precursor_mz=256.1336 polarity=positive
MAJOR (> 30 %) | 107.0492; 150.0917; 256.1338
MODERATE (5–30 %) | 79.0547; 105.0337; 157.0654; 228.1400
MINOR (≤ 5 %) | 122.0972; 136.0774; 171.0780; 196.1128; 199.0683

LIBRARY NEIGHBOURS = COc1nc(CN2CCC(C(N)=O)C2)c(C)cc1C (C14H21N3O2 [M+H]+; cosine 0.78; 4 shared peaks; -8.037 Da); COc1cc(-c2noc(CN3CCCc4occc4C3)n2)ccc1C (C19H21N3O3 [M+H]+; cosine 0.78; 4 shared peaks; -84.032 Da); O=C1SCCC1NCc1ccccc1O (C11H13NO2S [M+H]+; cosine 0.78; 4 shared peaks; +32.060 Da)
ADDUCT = [M+H]+
CANDIDATE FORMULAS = C9H17N7S (-1.1 ppm), C16H17NO2 (+1.5 ppm), C11H20F3NS (-2.1 ppm), C10H23Cl2N3 (-2.3 ppm), C11H18ClN5 (+4.9 ppm); 16 CHNOPSFCl formulas within 10 ppm
FORMULA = C16H17NO2
PRECURSOR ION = C16H18NO2+
FRAGMENTS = 228.1400 C15H18NO+, 157.0654 C11H9O+, 150.0917 C9H12NO+, 107.0492 C7H7O+, 105.0337 C7H5O+, 79.0547 C6H7+
NEUTRAL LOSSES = CO (carbon monoxide) to 228.1400
SMILES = O=C(CCc1ccc(-c2ccccc2)o1)NC1CC1
INSTRUMENT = Bruker timsTOF Pro 2
COLLISION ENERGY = 20 eV
CCS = 157.5
